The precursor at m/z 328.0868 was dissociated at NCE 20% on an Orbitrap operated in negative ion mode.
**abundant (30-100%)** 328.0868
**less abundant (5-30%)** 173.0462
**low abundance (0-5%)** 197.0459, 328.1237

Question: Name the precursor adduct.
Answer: [M-H]-
Question: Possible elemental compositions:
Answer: C15H15N5O2S (-1.7 ppm), C12H21F2NO3S2 (+3.0 ppm), C16H16N3O3P (+3.5 ppm), C14H20Cl2F3N (+4.8 ppm); 29 CHNOPSFCl formulas within 5 ppm
Question: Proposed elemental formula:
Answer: C15H15N5O2S
Question: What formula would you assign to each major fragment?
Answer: 173.0462 C8H5N4O-
Question: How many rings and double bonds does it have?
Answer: 11
Question: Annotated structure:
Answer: O=C(NCc1nc2ncccc2[nH]1)c1csc(C2CCCO2)n1
